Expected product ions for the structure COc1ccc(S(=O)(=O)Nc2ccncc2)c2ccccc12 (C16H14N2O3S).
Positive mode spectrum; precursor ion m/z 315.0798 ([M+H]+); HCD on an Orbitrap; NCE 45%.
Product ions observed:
(93.044, 13) = C5H5N2+
(94.052, 4) = C5H6N2+
(142.041, 3) = C10H6O+
(145.064, 5) = C10H9O+
(157.006, 34) = C5H5N2O2S+
(157.064, 23)
(173.060, 100)
(175.075, 76)
(185.071, 3)
(221.027, 4) = C11H9O3S+
(315.080, 2) = C16H15N2O3S+
